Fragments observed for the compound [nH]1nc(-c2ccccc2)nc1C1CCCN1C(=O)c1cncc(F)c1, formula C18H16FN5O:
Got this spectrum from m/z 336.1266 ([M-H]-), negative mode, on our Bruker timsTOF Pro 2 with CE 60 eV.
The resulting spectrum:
**s [over 30%]** 184.088
**m [5 to 30%]** 96.026 / 116.050 / 158.071 / 183.080 / 196.089
**w [up to 5%]** 102.035 / 115.042 / 154.065 / 156.081 / 157.064 / 194.074
CCS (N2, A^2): 179.9
